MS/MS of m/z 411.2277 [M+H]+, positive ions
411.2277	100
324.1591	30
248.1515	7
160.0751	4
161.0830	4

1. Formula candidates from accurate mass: C24H30N2O4 (-0.3 ppm), C19H31ClN6O2 (+1.8 ppm), C11H29F3N8O5 (-2.1 ppm), C18H31N6O3P (+2.2 ppm), C17H27F5N6 (-3.2 ppm); 39 CHNOPSFCl formulas within 5 ppm
2. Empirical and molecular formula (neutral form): C24H30N2O4
3. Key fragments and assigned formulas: 324.1591 C20H22NO3+; 248.1515 C14H20N2O2+; 161.0830 C10H11NO+; 160.0751 C10H10NO+
4. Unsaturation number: 11
5. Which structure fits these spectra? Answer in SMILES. CC1(C)Cc2cccc(OCc3ccc(C(=O)NCCN4CCOCC4)cc3)c2O1
6. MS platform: Orbitrap ID-X
7. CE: 20% (normalized)
